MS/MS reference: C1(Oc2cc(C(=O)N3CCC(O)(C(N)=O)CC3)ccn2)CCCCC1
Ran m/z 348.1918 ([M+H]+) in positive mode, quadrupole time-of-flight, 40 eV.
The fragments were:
intense (over 30%): 109.0761 122.0240 139.0504 221.0924 266.1133
moderate (5 to 30%): 83.0487 94.0288 98.0600 110.0602 127.0865 140.0342 151.0505 203.0820 231.0764
faint (up to 5%): 82.0648 125.0712 163.0513 192.0659 219.0772
CCS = 187.4
